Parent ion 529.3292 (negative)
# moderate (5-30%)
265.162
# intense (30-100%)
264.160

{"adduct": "[2M-H]-", "formula": "C15H23NO3", "precursor_ion": "C30H45N2O6-", "fragments": "264.160 C15H22NO3-", "instrument": "Bruker timsTOF Pro 2", "collision_energy": "20 eV", "ccs": "230.8"}
